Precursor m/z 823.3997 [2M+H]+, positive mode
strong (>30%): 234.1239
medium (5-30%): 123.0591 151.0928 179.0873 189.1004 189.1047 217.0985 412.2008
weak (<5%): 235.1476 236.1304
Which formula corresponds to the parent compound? C23H26FN3O3. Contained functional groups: amide, benzene ring, pyridine, piperidine, aryl fluoride. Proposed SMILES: O=C(NC1(c2ccc(F)cc2)CCOCC1)C1CCN(C(=O)c2cccnc2)CC1. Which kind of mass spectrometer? Bruker timsTOF Pro 2. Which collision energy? 60 eV. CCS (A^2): 269.5.
